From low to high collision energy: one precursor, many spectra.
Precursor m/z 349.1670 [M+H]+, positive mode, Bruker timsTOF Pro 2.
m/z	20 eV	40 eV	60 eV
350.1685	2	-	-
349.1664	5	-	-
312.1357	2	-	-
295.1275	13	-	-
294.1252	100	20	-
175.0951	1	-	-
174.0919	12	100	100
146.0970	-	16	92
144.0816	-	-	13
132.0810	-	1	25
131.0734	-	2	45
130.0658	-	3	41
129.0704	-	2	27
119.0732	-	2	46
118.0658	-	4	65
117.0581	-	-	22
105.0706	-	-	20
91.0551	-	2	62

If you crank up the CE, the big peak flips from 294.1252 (C17H16N3O2+) to 174.0919 (C11H12NO+).
1. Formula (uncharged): C20H20N4O2
2. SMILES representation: C(C#C)NC(=O)c1ccc(NCc2cccc(N3CCCC3=O)c2)nc1
